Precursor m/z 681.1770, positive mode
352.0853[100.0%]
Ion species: [2M+Na]+. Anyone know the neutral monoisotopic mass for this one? 329.0946. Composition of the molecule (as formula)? C15H15N5O2S. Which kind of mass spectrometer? Bruker timsTOF Pro 2. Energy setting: 60 eV. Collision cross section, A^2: 266.3.
